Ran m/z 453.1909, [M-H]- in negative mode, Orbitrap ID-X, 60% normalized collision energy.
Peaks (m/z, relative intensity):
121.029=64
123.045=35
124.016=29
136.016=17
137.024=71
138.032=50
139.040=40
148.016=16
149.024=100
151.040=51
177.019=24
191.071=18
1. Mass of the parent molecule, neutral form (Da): 454.1992
2. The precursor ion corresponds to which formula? C26H29O7-
3. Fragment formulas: 149.024 C8H5O3-; 137.024 C7H5O3-; 121.029 C7H5O2-
4. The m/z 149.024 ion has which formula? C8H5O3-
5. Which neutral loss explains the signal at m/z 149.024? C18H24O4
6. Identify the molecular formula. C26H30O7
7. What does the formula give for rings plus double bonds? 12
8. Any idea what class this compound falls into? Flavans
9. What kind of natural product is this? Shikimates and Phenylpropanoids; Flavonoids; Dihydroflavonols
10. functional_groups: ketone, phenol, alcohol, methoxy, benzene ring, prenyl
11. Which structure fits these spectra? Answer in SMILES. O(C)c1cc(O)c(CC(CC=C(C)C)C(=C)C)c2c1C(=O)C(O)C(c1ccc(O)cc1O)O2
12. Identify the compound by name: Kushenol I
13. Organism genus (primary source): Sophora
